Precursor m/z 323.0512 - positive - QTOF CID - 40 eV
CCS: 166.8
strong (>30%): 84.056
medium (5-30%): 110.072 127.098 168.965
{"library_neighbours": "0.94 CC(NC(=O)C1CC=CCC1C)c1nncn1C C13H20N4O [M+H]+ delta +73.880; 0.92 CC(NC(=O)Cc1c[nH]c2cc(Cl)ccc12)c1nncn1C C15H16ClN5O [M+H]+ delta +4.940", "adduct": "[M+H]+", "formula": "C13H15BrN4O", "fragments": "168.965 C7H6Br+; 127.098 C5H11N4+; 110.072 C5H8N3+; 84.056 C3H6N3+", "smiles": "CC(NC(=O)Cc1cccc(Br)c1)c1nncn1C"}
